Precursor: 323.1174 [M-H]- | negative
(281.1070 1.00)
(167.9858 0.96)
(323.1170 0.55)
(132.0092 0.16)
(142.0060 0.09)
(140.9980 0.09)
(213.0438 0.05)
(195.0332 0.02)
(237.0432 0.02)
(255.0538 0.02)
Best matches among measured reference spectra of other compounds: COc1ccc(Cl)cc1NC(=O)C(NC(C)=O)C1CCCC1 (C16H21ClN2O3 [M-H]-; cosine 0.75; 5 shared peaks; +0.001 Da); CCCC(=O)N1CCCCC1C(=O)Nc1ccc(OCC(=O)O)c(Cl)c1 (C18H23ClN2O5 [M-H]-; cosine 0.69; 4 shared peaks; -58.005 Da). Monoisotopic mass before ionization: 324.1241. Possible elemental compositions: C16H21ClN2O3 (+1.9 ppm), C15H21N2O4P (+2.4 ppm), C22H16N2O (-4.9 ppm), C12H22F5O2P (-9.5 ppm); 49 CHNOPSFCl formulas within 10 ppm. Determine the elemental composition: C16H21ClN2O3. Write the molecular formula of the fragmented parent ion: C16H20ClN2O3-. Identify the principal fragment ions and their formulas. 281.1070 C14H18ClN2O2-; 213.0438 C9H10ClN2O2-; 167.9858 C7H3ClNO2-; 142.0060 C6H5ClNO-; 132.0092 C7H2NO2-. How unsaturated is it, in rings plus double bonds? 7. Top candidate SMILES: CC(=O)N(C)CC(=O)Nc1cc(Cl)ccc1OCC1CCC1. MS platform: Bruker timsTOF Pro 2. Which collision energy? stepped 20/40/60 eV. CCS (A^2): 178.3.
